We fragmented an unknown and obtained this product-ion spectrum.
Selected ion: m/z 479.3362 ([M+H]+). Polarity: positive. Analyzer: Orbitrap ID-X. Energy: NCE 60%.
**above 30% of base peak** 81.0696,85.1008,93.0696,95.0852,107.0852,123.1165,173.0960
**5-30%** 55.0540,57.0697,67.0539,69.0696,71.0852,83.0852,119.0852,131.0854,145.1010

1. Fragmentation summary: 173.0960 C12H13O+, 145.1010 C11H13+, 123.1165 C9H15+, 107.0852 C8H11+, 95.0852 C7H11+, 93.0696 C7H9+, 85.1008 C6H13+, 81.0696 C6H9+
2. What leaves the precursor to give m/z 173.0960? C16H34O5
3. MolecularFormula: C28H46O6
4. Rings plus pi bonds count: 6
5. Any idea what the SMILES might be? C12CCC3(C)C(C(C)(O)C(O)CC(C)C(C)C)CCC3(O)C1=CC(=O)C1CC(O)C(O)CC12C
6. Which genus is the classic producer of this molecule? Polyporus
